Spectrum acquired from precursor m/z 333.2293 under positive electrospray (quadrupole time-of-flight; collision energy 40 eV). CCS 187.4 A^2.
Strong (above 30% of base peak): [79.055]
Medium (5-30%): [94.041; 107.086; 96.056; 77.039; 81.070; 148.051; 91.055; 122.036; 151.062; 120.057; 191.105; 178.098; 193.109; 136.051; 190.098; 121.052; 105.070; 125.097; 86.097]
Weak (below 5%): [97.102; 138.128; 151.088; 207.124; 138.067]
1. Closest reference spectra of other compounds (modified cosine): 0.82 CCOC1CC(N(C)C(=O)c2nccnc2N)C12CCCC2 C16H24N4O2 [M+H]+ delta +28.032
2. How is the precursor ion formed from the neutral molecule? [M+H]+
3. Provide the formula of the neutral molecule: C18H28N4O2
4. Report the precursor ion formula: C18H29N4O2+
5. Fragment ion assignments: 107.086 C8H11+; 96.056 C4H6N3+; 94.041 C4H4N3+; 79.055 C6H7+; 77.039 C6H5+
6. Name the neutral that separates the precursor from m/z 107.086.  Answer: C10H18N4O2
7. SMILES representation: CCCN(C(=O)c1nccnc1N)C1CC(OCC)C12CCCC2
